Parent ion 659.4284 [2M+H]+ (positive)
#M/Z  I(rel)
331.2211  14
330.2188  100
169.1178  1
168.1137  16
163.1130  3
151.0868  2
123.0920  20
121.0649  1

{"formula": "C19H27N3O2", "groups": "amide; methoxy; benzene ring; pyrazole", "smiles": "COc1cccc(CC(C)(C)NC(=O)C(C)c2c(C)n[nH]c2C)c1", "instrument": "Bruker timsTOF Pro 2", "collision_energy": "20/40/60 eV combined", "ccs": "259.1"}
